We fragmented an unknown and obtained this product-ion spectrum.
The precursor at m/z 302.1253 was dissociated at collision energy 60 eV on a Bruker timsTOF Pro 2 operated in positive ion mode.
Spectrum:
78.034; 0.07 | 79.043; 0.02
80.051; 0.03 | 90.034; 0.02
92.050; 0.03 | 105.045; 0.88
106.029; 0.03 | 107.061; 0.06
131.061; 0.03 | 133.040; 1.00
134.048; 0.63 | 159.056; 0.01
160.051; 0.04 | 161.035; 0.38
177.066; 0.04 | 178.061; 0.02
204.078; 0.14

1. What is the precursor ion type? [M+H]+
2. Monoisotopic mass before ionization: 301.1175
3. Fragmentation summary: 204.078 C10H10N3O2+, 161.035 C8H5N2O2+, 133.040 C7H5N2O+, 107.061 C6H7N2+, 105.045 C6H5N2+
4. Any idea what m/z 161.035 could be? C8H5N2O2+
5. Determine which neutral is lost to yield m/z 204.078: C4H6N2O
6. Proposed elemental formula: C14H15N5O3
7. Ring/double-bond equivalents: 10
8. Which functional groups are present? amide; benzene ring; imidazole
9. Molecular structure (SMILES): CCOc1nc2cc(C(=O)NC(C)c3ncon3)ccc2[nH]1
